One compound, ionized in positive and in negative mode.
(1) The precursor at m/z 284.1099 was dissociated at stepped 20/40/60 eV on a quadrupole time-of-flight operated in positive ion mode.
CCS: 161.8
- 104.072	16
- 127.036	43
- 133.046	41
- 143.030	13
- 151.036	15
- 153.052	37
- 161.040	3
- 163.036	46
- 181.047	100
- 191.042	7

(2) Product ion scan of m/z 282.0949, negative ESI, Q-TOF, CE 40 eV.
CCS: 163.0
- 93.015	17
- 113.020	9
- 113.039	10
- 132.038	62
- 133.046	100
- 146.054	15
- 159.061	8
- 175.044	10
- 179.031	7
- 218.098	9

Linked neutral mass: 283.1026 from 284.1099 as [M+H]+; 283.1022 from 282.0949 as [M-H]-
Formula	C14H15F2NO3
Fragments	from the [M-H]- precursor, 175.044 C10H6FNO-; 146.054 C10H7F-; 133.046 C9H6F-; 132.038 C9H5F-; 93.015 C6H2F-
Smiles	CC(C(=O)O)N(C)C(=O)C1CC1c1ccc(F)cc1F
